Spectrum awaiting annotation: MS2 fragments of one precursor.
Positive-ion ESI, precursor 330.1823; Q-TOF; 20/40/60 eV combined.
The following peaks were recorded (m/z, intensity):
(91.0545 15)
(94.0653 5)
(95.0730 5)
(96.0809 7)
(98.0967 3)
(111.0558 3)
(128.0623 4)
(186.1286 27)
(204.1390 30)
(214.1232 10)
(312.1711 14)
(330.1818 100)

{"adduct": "[M+H]+", "formula": "C18H23N3O3", "smiles": "Cc1cc(NC(=O)CN2CCCC(CO)(c3ccccc3)C2)no1"}
